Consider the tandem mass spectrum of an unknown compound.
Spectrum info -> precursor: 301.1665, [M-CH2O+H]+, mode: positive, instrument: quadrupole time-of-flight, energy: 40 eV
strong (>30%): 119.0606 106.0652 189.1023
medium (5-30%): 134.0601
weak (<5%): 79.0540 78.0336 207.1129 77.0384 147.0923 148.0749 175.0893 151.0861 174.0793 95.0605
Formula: C17H22N4O3
Smiles: COc1ccc(C(=O)N2CC(OC)CC2c2nc(C)c(C)[nH]2)cn1
